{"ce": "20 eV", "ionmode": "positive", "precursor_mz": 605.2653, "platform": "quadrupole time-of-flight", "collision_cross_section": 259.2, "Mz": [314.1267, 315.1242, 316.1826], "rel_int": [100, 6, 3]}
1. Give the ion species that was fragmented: [2M+Na]+
2. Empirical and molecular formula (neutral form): C18H17N3O
3. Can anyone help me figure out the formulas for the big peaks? 314.1267 C18H17N3NaO+
